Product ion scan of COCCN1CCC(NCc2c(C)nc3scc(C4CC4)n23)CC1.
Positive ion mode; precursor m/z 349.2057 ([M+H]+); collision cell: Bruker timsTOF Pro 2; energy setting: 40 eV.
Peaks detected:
Abundant (> 30 %): 179.065 [C9H11N2S+] / 191.065 [C10H11N2S+]
Less abundant (5–30 %): 114.024 / 317.179 [C17H25N4S+]
Low abundance (≤ 5 %): 98.020 / 117.057 / 133.089 / 136.024 [C7H6NS+] / 139.123 [C8H15N2+] / 234.109
